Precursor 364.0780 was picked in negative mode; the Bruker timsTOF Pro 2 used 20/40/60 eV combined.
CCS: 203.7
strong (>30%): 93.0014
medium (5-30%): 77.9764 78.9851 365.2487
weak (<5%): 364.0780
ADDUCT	[M-H]-
FORMULA	C18H20ClNO3S
FRAGMENTS	93.0014 C2H5O2S-; 78.9851 CH3O2S-
SMILES	O=C(CS(=O)(=O)CCCc1ccccc1)NCc1ccc(Cl)cc1
